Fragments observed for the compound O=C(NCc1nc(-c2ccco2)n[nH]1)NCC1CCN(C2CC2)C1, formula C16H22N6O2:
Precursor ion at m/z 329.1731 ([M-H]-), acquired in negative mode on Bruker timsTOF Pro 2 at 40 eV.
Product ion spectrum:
strong (>30%): 163.063
medium (5-30%): 135.068 147.043
CCS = 181.4
